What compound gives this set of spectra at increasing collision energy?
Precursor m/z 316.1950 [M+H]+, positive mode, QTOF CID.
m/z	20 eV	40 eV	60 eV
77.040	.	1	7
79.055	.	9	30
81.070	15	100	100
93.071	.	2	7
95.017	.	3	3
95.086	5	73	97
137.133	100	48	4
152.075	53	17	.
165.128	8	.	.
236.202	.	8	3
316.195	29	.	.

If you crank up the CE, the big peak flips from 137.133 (C10H17+) to 81.070 (C6H9+).
Question: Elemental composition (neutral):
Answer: C16H29NO3S
Question: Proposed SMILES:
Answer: CC(CS(C)(=O)=O)N(C)C(=O)C1CCCC2CCCCC21
